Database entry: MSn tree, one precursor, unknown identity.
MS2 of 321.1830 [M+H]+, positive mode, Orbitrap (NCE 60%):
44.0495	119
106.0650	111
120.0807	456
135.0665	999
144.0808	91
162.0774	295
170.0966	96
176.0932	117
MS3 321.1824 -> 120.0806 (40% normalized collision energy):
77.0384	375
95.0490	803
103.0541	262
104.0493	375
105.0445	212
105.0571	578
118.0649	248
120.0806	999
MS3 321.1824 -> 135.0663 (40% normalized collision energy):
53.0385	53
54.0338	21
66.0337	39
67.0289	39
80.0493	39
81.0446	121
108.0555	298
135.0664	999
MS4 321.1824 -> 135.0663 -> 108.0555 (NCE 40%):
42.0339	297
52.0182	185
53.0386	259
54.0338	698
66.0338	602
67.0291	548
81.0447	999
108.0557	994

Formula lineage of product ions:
C18H21N6+ -(C10H11N5)-> C8H10N+
C18H21N6+ -(C12H14N2)-> C6H7N4+ -(CHN)-> C5H6N3+
Question: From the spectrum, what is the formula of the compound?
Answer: C18H20N6
Question: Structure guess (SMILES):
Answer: Cn1ncc2c(N3CC4CN(c5ccccc5)CC4C3)ncnc21
